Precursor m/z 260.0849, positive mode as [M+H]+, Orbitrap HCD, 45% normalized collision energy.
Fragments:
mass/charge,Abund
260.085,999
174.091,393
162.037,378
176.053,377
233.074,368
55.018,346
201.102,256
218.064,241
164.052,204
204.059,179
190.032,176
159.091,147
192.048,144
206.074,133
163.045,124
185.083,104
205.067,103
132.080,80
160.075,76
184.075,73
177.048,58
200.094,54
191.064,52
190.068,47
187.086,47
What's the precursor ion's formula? C13H14N3OS+
Label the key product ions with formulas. 233.074 C12H13N2OS+, 204.059 C10H10N3S+, 55.018 C3H3O+
MolecularFormula: C13H13N3OS
RDBE: 9
Compound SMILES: CN1C(=O)CCc2cc(-c3csc(N)n3)ccc21
